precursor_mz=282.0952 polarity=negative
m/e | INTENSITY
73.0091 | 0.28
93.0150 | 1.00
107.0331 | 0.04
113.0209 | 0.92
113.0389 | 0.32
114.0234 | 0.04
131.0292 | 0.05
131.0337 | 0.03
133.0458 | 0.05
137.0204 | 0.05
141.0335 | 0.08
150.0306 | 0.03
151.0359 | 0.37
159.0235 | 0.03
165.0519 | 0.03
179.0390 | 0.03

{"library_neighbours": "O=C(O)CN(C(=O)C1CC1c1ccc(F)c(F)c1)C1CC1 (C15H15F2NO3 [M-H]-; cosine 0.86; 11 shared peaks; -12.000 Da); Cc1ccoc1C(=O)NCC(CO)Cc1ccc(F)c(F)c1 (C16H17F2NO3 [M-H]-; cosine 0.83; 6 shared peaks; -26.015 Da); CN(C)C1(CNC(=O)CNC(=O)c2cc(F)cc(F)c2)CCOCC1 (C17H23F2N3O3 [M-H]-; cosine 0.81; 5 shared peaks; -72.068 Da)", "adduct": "[M-H]-", "candidate_formulas": "C9H13N7O4 (-1.5 ppm), C14H15F2NO3 (+1.7 ppm), C7H12F3N7O2 (+7.1 ppm); 25 CHNOPSFCl formulas within 10 ppm", "formula": "C14H15F2NO3", "fragments": "151.0359 C9H5F2-, 141.0335 C10H5O-, 137.0204 C8H3F2-, 133.0458 C9H6F-, 131.0292 C9H4F-, 113.0389 C9H5-, 113.0209 C6H3F2-, 93.0150 C6H2F-", "smiles": "CCN(CC(=O)O)C(=O)C1CC1c1ccc(F)c(F)c1", "instrument": "Bruker timsTOF Pro 2", "collision_energy": "60 eV", "ccs": "162.8"}
